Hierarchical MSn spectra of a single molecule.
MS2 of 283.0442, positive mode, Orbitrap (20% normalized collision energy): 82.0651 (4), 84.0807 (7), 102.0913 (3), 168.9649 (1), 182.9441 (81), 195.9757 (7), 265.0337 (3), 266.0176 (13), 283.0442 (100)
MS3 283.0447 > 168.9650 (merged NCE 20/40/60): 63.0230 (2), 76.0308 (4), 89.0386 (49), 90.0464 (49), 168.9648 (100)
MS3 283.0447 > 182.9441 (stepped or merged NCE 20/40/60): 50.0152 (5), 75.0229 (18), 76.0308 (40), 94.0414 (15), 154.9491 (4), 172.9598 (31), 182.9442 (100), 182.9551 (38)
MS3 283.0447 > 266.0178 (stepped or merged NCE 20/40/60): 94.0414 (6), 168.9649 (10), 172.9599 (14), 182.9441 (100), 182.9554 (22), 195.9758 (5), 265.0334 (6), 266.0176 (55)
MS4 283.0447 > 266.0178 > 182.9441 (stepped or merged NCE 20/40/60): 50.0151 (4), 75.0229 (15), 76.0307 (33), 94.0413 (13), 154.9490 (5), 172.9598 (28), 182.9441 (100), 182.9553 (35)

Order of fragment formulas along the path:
C12H16BrN2O+ -(C5H12N2)-> C7H4BrO+
C12H16BrN2O+ -(H3N)-> C12H13BrNO+ -(C5H9N)-> C7H4BrO+
Note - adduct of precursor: [M+H]+
Best-fit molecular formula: C12H15BrN2O
2D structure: O=C(c1ccc(Br)cc1)N1CCC(CN)C1
